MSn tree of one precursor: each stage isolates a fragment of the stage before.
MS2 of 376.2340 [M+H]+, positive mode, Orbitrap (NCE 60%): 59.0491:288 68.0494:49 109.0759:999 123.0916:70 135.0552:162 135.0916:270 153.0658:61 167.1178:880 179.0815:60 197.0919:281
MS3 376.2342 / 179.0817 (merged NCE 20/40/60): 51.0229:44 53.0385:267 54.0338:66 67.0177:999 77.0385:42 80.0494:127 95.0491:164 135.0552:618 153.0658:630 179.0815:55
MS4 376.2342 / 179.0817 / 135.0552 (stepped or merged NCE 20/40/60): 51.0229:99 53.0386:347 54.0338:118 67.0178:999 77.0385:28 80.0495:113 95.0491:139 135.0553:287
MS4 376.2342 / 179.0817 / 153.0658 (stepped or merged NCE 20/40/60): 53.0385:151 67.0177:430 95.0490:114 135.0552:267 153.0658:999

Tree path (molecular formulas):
C19H30N5O3+, minus C10H19N3O gives C9H11N2O2+, minus C2H4O gives C7H7N2O+
C19H30N5O3+, minus C10H19N3O gives C9H11N2O2+, minus C2H2 gives C7H9N2O2+
- Deduce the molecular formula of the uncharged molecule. C19H29N5O3
- Structure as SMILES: COCCn1nc(C)c(CN(C)C(=O)c2n[nH]c3c2CC(C)OC3C)c1C
